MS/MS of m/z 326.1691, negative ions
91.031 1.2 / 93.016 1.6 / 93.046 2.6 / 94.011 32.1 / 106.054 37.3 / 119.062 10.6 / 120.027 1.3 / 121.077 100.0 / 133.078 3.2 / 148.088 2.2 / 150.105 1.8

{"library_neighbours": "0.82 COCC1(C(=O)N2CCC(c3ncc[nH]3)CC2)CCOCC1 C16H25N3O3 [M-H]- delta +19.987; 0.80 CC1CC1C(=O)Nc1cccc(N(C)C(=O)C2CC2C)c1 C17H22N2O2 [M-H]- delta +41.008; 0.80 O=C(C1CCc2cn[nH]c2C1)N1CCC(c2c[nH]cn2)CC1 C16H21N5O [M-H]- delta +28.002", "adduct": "[M-H]-", "neutral_mass": "327.1758", "candidate_formulas": "C17H27FNO2P (+0.1 ppm), C16H23F2N3O2 (+1.7 ppm), C13H24F3N3O3 (-1.8 ppm), C16H26FN3OS (-5.2 ppm), C13H27F2N3O2S (-8.6 ppm); 29 CHNOPSFCl formulas within 10 ppm", "formula": "C16H23F2N3O2", "fragments": "121.077 C7H9N2-, 119.062 C7H7N2-, 106.054 C6H6N2-, 94.011 C2H2F2NO-", "groups": "amide, alcohol, piperidine, pyrazole", "smiles": "O=C(N1CCC(c2ccn[nH]2)CC1)C(F)(F)C1(O)CCCCC1", "name": "2,2-difluoro-2-(1-hydroxycyclohexyl)-1-[4-(1H-pyrazol-5-yl)piperidin-1-yl]ethan-1-one", "instrument": "Bruker timsTOF Pro 2", "collision_energy": "60 eV", "ccs": "168.2"}
